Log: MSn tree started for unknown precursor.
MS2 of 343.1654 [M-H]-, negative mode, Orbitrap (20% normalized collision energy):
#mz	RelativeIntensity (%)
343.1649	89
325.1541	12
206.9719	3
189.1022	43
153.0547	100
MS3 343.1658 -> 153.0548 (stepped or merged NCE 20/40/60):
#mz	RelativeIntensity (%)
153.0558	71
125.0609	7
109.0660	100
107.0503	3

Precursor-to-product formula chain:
C19H23N2O4- -(C11H14N2O)-> C8H9O3-
Q: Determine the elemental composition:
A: C19H24N2O4
Q: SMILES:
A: Cc1c(NC(=O)C2CC2)cccc1NC(=O)C1CCCCC1C(=O)O
